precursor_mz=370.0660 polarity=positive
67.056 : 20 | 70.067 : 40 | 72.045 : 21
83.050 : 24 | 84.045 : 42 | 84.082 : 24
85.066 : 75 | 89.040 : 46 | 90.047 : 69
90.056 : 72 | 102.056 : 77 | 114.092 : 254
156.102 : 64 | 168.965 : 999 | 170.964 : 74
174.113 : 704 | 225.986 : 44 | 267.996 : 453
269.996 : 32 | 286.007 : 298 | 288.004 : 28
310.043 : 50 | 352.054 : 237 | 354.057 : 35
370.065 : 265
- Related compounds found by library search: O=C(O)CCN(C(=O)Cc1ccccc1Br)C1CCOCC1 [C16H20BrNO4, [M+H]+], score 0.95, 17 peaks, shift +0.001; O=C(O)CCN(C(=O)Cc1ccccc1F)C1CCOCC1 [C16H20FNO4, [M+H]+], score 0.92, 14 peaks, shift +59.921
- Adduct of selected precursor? [M+H]+
- What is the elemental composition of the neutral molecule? C16H20BrNO4
- What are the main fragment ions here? 286.007 C11H13BrNO3+, 267.996 C11H11BrNO2+, 174.113 C8H16NO3+, 168.965 C7H6Br+, 114.092 C6H12NO+
- Structure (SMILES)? N(CCC(=O)O)(C(=O)Cc1cccc(Br)c1)C1CCOCC1
- Instrument: Bruker timsTOF Pro 2
- Energy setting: 20/40/60 eV combined
- Collision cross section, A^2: 177.2
